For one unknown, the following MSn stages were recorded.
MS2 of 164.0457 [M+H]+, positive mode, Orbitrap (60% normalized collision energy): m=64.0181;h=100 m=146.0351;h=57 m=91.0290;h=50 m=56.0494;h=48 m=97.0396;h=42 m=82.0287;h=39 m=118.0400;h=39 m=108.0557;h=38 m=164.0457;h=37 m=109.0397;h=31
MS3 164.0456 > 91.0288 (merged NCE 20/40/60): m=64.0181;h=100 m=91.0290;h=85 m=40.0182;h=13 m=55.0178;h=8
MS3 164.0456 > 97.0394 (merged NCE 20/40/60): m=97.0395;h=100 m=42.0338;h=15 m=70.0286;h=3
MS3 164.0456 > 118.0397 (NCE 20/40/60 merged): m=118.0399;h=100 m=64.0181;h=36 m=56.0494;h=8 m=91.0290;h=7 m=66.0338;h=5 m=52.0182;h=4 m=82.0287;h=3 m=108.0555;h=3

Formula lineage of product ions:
C7H6N3O2+ -(CH2O2)-> C6H4N3+
{"formula": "C7H5N3O2", "smiles": "O=C(O)c1cnn2cccnc12"}
